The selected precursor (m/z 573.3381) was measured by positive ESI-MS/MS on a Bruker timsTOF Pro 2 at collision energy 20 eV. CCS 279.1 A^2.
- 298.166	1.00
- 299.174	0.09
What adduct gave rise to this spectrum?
[2M+Na]+
Monoisotopic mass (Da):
275.1746
Which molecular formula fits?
C14H21N5O
